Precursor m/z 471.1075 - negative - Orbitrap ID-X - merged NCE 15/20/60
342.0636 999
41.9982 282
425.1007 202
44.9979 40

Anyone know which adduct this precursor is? [M+HCOO]-. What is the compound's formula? C21H19ClN4O4. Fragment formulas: 425.1007 C21H18ClN4O4-, 342.0636 C17H13ClN3O3-, 41.9982 CNO-. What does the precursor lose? CH2O2 (formic acid from the adduct) to 425.1007. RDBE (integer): 14. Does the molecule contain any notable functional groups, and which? amide, methoxy, urea, benzene ring, pyridine, aryl chloride. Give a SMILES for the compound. COc1cc2nccc(Oc3ccc(NC(=O)NC4CC4)c(Cl)c3)c2cc1C(N)=O. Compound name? Lenvatinib.
